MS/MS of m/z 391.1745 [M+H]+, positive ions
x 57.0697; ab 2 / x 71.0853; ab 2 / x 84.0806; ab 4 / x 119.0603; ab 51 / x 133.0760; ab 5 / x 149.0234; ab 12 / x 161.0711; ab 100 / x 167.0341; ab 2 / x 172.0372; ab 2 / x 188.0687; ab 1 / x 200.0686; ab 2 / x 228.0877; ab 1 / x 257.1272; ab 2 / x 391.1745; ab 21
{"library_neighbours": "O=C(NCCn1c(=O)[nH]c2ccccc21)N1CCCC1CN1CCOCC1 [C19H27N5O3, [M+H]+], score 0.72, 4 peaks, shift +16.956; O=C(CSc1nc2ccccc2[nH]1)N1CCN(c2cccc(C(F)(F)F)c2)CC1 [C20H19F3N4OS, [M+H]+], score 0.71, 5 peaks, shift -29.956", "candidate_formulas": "C20H21F3N4O (+1.2 ppm), C17H22F4N4O2 (-1.7 ppm), C18H18N10O (+1.8 ppm), C16H29F3O5S (-4.0 ppm); 57 CHNOPSFCl formulas within 5 ppm", "formula": "C20H21F3N4O", "rdbe": "11", "smiles": "O=c1[nH]c2ccccc2n1CCN1CCN(c2cccc(C(F)(F)F)c2)CC1", "name": "Flibanserin", "instrument": "Orbitrap ID-X", "collision_energy": "NCE 20/45/60 merged"}
